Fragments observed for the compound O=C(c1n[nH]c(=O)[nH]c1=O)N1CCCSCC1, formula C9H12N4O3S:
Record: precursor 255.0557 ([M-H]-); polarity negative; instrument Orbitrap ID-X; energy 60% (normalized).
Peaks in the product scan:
<peaks>
> 41.998|100 CNO-
> 58.996|8 C2H3S-
> 66.034|3 C4H4N-
> 70.066|3 C4H8N-
> 106.066|8
> 110.024|6
> 112.040|9
> 116.053|7 C5H10NS-
> 150.055|2
</peaks>
